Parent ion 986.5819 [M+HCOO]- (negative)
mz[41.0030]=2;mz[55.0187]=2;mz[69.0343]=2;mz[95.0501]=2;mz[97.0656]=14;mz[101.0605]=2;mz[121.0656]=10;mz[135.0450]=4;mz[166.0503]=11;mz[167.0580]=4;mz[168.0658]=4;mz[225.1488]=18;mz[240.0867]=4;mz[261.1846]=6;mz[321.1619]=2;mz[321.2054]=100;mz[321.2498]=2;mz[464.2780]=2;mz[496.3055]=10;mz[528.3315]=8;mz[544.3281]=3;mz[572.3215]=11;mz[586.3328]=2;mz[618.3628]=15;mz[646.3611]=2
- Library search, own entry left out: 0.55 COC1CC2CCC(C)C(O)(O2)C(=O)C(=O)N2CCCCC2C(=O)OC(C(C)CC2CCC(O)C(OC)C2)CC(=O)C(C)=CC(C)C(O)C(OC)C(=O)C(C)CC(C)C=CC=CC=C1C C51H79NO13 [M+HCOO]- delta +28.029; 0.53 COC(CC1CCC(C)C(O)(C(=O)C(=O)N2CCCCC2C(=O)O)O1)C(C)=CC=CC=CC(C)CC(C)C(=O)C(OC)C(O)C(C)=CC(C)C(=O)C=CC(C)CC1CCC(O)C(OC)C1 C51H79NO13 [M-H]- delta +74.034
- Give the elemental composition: C53H83NO13
- Product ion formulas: 618.3628 C34H52NO9-; 572.3215 C32H46NO8-; 321.2054 C19H29O4-; 225.1488 C13H21O3-; 97.0656 C6H9O-
- Calculate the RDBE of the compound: 13
- State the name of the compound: Seco Rapamycin ethyl ester
- Elucidated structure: C(=CC(C)CC1CCC(O)C(OC)C1)C(=O)C(C)C=C(C)C(O)C(OC)C(=O)C(C)CC(C)C=CC=CC=C(C)C(CC1CCC(C)C(O)(C(=O)C(=O)N2CCCCC2C(=O)OCC)O1)OC
- MS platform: Orbitrap ID-X, MSn scans merged into one pseudo-MS2
- Which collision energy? merged NCE 15/20/40/60
